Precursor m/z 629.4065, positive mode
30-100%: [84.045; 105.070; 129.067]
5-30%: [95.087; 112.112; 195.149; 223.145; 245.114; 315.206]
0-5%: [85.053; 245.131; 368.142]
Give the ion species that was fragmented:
[2M+H]+
Elemental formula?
C19H26N2O2
Main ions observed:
129.067 C5H9N2O2+, 105.070 C8H9+, 84.045 C4H6NO+
What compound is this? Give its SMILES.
Cc1ccccc1C1(CNC(=O)C2CCC(=O)N2)CCCCC1
Exam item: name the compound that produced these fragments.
N-{[1-(2-methylphenyl)cyclohexyl]methyl}-5-oxopyrrolidine-2-carboxamide
Instrument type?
Bruker timsTOF Pro 2
Collision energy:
60 eV
CCS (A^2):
251.0
